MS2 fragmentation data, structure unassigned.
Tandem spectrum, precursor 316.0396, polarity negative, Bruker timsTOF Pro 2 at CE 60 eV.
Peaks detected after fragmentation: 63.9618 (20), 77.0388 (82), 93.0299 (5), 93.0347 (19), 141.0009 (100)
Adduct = [M-H]-
Neutral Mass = 317.0470
Precursor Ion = C14H10N3O4S-
Fragments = 141.0009 C6H5O2S-, 77.0388 C6H5-, 63.9618 O2S-
Formula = C14H11N3O4S
Rdbe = 11
Groups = carboxylic acid, aniline nitrogen, sulfonamide, benzene ring, pyrazole
Smiles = O=C(O)c1n[nH]c2ccc(NS(=O)(=O)c3ccccc3)cc12
